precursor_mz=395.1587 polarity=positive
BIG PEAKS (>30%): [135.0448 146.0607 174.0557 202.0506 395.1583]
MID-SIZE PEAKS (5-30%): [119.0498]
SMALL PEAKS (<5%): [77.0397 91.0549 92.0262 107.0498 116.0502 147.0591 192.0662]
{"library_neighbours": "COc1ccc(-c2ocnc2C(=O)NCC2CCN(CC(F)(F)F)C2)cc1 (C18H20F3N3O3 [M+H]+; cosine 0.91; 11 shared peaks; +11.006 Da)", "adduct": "[M+H]+", "candidate_formulas": "C17H31ClN2O2S2 (-0.3 ppm), C20H21F3N2O3 (+2.5 ppm), C11H23N8O6P (+9.1 ppm); 138 CHNOPSFCl formulas within 10 ppm", "formula": "C20H21F3N2O3", "smiles": "C1CCC12CN(C(=O)c1ncoc1-c1ccc(OC)cc1)CCC2C(F)(F)F", "instrument": "Bruker timsTOF Pro 2", "collision_energy": "stepped 20/40/60 eV", "ccs": "182.6"}
